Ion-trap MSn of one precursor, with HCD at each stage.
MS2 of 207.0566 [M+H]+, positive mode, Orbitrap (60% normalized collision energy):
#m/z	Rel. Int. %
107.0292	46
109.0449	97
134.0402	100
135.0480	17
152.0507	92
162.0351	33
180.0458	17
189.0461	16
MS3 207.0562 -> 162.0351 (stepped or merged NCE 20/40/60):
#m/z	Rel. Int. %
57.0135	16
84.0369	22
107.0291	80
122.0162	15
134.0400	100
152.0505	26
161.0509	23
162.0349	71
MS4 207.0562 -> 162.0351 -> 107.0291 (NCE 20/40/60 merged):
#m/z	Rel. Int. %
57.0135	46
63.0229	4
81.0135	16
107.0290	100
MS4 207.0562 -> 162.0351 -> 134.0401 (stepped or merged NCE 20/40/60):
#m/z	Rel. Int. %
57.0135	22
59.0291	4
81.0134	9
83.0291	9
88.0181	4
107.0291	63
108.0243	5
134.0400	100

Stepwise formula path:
C10H8FN2O2+ -(CH3NO)-> C9H5FNO+ -(C2HNO)-> C7H4F+
C10H8FN2O2+ -(CH3NO)-> C9H5FNO+ -(CO)-> C8H5FN+
- Give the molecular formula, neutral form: C10H7FN2O2
- Proposed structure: O=C(O)c1cc(F)ccc1-n1ccnc1
